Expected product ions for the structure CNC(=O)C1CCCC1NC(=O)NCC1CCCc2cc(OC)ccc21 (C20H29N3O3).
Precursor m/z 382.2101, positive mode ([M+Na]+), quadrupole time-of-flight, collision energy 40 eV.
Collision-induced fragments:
# Mass|height|annotation
163.083|1000|C7H12N2NaO+
234.168|82|
238.219|84|
251.124|71|
280.993|36|
295.038|86|
382.214|693|
CCS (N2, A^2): 261.0
